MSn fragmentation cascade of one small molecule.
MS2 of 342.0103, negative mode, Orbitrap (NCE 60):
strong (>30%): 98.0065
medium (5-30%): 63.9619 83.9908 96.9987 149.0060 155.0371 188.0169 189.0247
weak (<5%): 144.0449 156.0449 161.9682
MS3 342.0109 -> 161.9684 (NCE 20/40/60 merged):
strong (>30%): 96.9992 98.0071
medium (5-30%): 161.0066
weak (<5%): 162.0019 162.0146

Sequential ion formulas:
C13H12NO6S2- -(C9H8O4)-> C4H4NO2S2-
Adduct: [M-H]-. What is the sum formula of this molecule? C13H13NO6S2. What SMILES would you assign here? COc1cc(S(=O)(=O)Nc2ccsc2)cc(C(=O)O)c1OC.
